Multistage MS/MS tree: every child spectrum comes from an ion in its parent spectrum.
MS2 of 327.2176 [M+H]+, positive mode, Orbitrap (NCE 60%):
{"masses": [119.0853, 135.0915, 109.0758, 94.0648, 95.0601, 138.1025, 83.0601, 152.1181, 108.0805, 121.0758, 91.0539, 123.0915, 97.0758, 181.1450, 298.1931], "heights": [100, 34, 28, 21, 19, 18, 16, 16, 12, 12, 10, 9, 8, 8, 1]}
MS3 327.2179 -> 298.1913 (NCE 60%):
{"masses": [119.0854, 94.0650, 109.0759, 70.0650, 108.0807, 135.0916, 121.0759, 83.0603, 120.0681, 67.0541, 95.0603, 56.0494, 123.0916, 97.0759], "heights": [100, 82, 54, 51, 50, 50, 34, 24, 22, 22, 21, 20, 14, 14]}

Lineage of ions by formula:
C19H27N4O+ -(CH3N)-> C18H24N3O+
FORMULA	C19H26N4O
SMILES	CCc1cccc(CC(=O)NCC2CNCC2c2cncn2C)c1
